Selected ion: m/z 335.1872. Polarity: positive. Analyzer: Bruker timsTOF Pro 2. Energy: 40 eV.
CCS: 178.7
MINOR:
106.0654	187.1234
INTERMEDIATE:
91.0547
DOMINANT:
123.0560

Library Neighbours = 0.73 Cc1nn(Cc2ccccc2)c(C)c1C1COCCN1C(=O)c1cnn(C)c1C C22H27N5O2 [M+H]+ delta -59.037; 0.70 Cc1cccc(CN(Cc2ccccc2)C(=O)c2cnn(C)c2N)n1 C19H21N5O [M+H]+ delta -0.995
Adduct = [M+H]+
Neutral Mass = 334.1794
Formula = C20H22N4O
Precursor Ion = C20H23N4O+
Fragments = 123.0560 C6H7N2O+, 106.0654 C7H8N+, 91.0547 C7H7+
Groups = amide; benzene ring; pyridine; pyrazole
Smiles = Cc1c(C(=O)N(Cc2ccccc2)C(C)c2ccccn2)cnn1C
Name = N-benzyl-1,5-dimethyl-N-[1-(pyridin-2-yl)ethyl]-1H-pyrazole-4-carboxamide
